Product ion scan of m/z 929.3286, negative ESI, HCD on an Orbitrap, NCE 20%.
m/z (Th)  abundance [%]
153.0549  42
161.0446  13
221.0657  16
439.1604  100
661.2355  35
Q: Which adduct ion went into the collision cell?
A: [M-H]-
Q: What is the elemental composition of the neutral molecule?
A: C42H58O23
Q: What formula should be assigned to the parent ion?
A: C42H57O23-
Q: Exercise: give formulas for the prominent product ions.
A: 221.0657 C8H13O7-; 161.0446 C6H9O5-
Q: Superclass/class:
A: Organic oxygen compounds > Organooxygen compounds
Q: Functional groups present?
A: ester; alcohol; glycoside; benzene ring
Q: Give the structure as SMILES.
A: OC1C(CO)OC(Oc2ccc(COC(=O)CC(CC(C)C)(OC3OC(COC(C)=O)C(O)C(O)C3O)C(=O)OCc3ccc(OC4OC(CO)C(O)C(O)C4O)cc3)cc2)C(O)C1O
Q: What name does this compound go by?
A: Gymnoside III
